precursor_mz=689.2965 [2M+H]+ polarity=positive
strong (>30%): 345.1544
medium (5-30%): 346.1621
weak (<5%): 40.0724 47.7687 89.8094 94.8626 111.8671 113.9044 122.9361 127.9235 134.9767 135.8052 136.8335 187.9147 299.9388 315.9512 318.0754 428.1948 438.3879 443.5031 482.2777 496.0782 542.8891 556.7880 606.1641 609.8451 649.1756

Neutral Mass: 344.1460
Formula: C15H19F3N4O2
Precursor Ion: C30H39F6N8O4+
Rdbe: 7
Instrument: Bruker timsTOF Pro 2
Collision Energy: stepped 20/40/60 eV
Ccs: 239.2
